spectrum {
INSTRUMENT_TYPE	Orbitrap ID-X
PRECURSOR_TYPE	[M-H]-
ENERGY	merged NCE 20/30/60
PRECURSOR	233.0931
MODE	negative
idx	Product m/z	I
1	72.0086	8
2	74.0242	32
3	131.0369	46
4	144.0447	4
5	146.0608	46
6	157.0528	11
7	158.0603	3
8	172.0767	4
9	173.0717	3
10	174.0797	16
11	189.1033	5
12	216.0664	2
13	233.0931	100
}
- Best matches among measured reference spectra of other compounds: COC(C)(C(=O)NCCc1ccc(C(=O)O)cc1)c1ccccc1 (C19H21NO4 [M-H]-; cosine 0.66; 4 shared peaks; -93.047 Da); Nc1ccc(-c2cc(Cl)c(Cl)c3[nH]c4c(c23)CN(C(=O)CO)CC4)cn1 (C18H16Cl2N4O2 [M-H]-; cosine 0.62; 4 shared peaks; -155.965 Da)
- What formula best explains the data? C12H14N2O3
- Identify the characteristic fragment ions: 74.0242 = glycinate
- Biosynthetic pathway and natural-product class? Amino acids and Peptides; Small peptides; Aminoacids
- Which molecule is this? 5-Methoxy-dl-tryptophan
- Deduced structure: COc1ccc2[nH]cc(CC(N)C(=O)O)c2c1
- Isolated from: Solanum lycopersicum
